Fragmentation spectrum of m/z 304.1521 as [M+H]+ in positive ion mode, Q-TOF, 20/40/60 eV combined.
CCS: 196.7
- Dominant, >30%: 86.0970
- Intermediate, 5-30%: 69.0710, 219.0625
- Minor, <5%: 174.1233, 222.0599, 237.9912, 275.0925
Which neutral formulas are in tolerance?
C13H17N7O2 (+1.5 ppm), C8H20F3N7S (-1.6 ppm), C8H17F4N7O (+5.8 ppm), C9H23ClFN5O3 (-8.3 ppm); 26 CHNOPSFCl formulas within 10 ppm
Based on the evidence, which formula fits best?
C13H17N7O2
Precursor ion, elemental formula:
C13H18N7O2+
Structure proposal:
CC(C)(C)C(NCc1ccon1)c1nc(-c2nnc[nH]2)no1
